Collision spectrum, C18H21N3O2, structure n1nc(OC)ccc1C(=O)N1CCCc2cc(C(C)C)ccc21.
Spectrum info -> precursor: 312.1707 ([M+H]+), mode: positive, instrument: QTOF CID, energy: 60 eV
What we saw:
Tall, over 30%: m/z 132.082, 160.113
Medium, 5 to 30%: m/z 81.046, 82.030, 83.026, 94.017, 109.041, 130.066
